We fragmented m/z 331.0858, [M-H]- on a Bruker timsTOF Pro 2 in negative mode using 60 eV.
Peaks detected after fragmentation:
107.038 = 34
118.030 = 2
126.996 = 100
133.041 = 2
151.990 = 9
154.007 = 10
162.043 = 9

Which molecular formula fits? C17H17ClN2O3. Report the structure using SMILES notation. O1CCCC(NC(=O)c2ccc(=O)n(C)c2)c2ccc(Cl)cc21.
